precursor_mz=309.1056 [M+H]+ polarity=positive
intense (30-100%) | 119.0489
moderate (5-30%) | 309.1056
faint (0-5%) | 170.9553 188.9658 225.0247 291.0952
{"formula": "C18H16N2OS", "fragments": "291.0952 C18H15N2S+, 119.0489 C8H7O+", "smiles": "Cc1ccc(C(=O)Nc2ncc(Cc3ccccc3)s2)cc1", "name": "N-(5-benzyl-1,3-thiazol-2-yl)-4-methylbenzamide", "instrument": "Orbitrap ID-X", "collision_energy": "NCE 30%"}
